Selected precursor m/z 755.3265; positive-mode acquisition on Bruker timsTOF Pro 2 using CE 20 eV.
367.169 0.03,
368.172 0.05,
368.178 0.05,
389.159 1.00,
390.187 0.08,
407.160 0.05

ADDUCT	[2M+Na]+
NEUTRAL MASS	366.1692
FORMULA	C20H22N4O3
FRAGMENTS	389.159 C20H22N4NaO3+
